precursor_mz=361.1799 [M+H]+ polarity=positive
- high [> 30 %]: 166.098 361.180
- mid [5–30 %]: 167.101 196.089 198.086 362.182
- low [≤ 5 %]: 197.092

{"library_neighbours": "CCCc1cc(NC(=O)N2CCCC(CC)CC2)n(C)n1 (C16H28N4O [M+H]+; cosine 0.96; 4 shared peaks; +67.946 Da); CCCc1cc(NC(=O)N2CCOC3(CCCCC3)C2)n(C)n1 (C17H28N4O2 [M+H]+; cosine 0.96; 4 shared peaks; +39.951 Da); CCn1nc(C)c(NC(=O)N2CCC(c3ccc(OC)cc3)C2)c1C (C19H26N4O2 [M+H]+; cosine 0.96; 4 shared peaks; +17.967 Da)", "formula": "C19H25ClN4O", "fragments": "196.089 C11H15ClN+; 166.098 C8H12N3O+", "smiles": "C(=O)(Nc1cc(CCC)nn1C)N1CCC(c2ccc(Cl)cc2)CC1", "instrument": "Bruker timsTOF Pro 2", "collision_energy": "20 eV", "ccs": "200.8"}
